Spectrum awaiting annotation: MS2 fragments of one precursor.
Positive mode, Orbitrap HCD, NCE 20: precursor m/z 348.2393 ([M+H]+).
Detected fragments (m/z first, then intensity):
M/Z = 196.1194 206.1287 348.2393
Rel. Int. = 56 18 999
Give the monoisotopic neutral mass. 347.2321. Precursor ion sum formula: C18H30N5O2+. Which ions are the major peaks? 196.1194 C8H14N5O+. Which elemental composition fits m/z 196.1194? C8H14N5O+. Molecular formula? C18H29N5O2. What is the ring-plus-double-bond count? 7. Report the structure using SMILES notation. CC1(C)CCC(CC(=O)N(C)Cc2nnc3n2CCN(C)C3=O)CC1.
